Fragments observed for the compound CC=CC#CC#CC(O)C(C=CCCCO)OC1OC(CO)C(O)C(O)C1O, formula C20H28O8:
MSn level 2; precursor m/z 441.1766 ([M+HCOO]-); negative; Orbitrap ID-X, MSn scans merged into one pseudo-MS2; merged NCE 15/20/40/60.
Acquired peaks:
INTENSE (over 30%) | 59.0137, 185.0971, 71.0138, 89.0396, 179.0560, 159.0814, 89.0243, 44.9978, 215.1075
MODERATE (5 to 30%) | 143.0709, 85.0657, 65.0396, 106.0425, 161.0453, 156.0581, 119.0348, 101.0243, 305.1238, 41.0031, 113.0243
